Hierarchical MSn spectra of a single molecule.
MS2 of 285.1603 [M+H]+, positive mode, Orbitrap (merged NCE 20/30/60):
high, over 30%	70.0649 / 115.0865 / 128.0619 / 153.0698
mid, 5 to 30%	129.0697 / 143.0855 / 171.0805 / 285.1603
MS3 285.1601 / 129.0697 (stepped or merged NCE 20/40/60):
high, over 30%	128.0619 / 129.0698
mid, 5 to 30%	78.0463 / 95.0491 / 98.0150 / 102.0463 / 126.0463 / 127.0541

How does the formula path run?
C17H21N2O2+, minus C7H12N2O2 gives C10H9+
formula: C17H20N2O2
smiles: C#CCOC1Cc2ccccc2C1NC(=O)C1CCCN1
